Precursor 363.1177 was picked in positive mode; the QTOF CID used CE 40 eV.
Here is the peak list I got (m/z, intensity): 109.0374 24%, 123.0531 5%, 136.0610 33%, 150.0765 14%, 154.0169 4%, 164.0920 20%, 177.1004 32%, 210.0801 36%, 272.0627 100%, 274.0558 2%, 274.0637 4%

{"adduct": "[M+Na]+", "precursor_ion": "C16H24N2NaO2S2+", "formula": "C16H24N2O2S2", "rdbe": "6", "groups": "urea, thioether, benzene ring", "smiles": "CC1(C)CN(C(=O)NCCS(=O)Cc2ccccc2)CCS1"}
